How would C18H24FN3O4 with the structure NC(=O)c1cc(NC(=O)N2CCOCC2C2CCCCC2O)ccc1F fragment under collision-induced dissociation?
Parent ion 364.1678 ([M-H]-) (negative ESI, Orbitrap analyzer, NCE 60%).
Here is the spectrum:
| m/z | Rel. Int. | assignment |
| ----- | ----- | ----- |
| 41.9980 | 100 | CNO- |
| 154.1228 | 25 |  |
| 153.0462 | 21 |  |
| 109.0654 | 13 | C7H9O- |
| 123.0808 | 12 |  |
